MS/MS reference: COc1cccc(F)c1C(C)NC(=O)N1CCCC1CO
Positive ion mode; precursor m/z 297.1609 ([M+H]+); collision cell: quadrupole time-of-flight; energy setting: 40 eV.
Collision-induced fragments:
{77.040, 6}  {84.082, 19}  {102.092, 38}  {103.055, 37}  {123.062, 8}  {133.066, 5}  {138.048, 16}  {153.072, 100}
CCS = 169.4
